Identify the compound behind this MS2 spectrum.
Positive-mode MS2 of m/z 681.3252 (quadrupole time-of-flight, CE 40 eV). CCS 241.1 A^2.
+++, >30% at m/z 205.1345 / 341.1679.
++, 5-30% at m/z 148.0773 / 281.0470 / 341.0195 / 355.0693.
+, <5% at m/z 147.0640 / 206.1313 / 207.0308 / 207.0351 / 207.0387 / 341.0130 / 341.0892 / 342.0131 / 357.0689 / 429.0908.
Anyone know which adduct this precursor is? [2M+H]+. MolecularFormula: C20H21FN2O2. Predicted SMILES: CNC(=O)c1ccc(CN(C(=O)Cc2ccccc2F)C2CC2)cc1.
